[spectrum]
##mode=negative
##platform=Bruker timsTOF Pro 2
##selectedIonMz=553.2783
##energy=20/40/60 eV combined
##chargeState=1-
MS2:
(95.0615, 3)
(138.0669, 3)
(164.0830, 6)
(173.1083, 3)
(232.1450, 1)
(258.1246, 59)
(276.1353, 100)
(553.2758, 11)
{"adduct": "[2M-H]-", "formula": "C14H19N3O3", "fragments": "276.1353 C14H18N3O3-, 258.1246 C14H16N3O2-, 164.0830 C8H10N3O-", "smiles": "Cc1n[nH]c(C(=O)NC2CC3CC(C(=O)O)CC32)c1C"}
